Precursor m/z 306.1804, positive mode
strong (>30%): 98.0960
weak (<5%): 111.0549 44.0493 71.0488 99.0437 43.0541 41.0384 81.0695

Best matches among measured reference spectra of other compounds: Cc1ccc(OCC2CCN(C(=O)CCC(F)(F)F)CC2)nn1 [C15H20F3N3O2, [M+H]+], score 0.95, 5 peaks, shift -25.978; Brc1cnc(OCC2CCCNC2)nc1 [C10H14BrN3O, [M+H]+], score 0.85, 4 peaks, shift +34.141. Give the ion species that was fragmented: [M+H]+. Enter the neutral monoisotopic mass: 305.1739. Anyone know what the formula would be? C16H23N3O3. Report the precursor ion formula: C16H24N3O3+. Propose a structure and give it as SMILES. c1cc(OCC2CCN(C(=O)C3CCOC3)CC2)nnc1C. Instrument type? Orbitrap ID-X. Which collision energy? NCE 60.
